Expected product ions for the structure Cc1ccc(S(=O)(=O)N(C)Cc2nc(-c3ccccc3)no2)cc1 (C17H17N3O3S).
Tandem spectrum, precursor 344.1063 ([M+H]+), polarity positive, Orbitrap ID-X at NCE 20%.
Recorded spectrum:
88.0753 <97>
119.0601 <27>
155.0156 <452>
160.0866 <27>
188.0815 <130>
189.0892 <734>
198.0579 <999>
344.1077 <56>
